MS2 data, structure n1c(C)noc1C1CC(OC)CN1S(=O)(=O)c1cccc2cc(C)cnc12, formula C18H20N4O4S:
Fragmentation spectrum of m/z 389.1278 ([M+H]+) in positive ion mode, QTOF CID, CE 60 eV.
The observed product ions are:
94.029 15 C5H4NO+
115.055 89
118.066 8
130.065 5 C9H8N+
140.050 5 C10H6N+
141.057 3
142.066 100 C10H8N+
150.067 3 C7H8N3O+
162.038 56 C9H8NS+
164.035 3
190.033 55 C10H8NOS+
192.031 4
Ion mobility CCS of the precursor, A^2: 180.9
